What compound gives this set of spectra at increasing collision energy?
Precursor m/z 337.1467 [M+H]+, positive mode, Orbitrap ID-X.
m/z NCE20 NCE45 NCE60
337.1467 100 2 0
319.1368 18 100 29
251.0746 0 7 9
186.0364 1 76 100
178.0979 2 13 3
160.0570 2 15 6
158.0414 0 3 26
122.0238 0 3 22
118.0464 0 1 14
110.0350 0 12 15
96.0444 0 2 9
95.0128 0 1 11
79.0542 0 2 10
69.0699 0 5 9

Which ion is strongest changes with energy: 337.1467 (C16H19F2N4O2+) at the low end, 186.0364 (C8H6F2NO2+) at the high end.
What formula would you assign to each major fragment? 319.1368 C16H17F2N4O+; 186.0364 C8H6F2NO2+; 178.0979 C9H12N3O+; 160.0570 C7H8F2NO+; 158.0414 C7H6F2NO+; 122.0238 C6H4NO2+; 110.0350 C4H4N3O+
Elemental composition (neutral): C16H18F2N4O2
Structure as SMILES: O=C(Nc1cc(C2CCCC2)[nH]n1)c1ccc(OCC(F)F)nc1
